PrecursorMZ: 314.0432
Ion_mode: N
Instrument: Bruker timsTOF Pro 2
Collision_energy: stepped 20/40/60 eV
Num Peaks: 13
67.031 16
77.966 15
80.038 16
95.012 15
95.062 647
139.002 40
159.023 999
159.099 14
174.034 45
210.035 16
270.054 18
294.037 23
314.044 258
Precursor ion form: [M-H]-. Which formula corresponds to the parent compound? C9H12F3N3O4S. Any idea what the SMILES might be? CCn1cc(S(=O)(=O)NC(CC(F)(F)F)C(=O)O)cn1.
